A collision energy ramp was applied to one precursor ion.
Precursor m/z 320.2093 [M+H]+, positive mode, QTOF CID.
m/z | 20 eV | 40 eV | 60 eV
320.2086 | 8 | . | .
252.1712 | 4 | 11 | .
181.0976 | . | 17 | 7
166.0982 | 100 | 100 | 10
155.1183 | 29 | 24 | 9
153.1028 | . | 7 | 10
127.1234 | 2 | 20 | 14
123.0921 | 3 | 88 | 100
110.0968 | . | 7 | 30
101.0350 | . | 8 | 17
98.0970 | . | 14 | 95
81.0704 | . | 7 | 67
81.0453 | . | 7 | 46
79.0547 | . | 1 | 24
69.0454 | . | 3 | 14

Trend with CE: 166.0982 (C8H12N3O+) dominant early, 123.0921 (C7H11N2+) dominant late.
- Propose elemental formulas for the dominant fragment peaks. 252.1712 C13H22N3O2+; 181.0976 C9H13N2O2+; 166.0982 C8H12N3O+; 155.1183 C8H15N2O+; 153.1028 C8H13N2O+; 127.1234 C7H15N2+; 123.0921 C7H11N2+; 110.0968 C7H12N+
- Formula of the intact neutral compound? C16H25N5O2
- What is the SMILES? CC(CNC(=O)N1CC(=O)NC2CCCCC21)Cn1cccn1
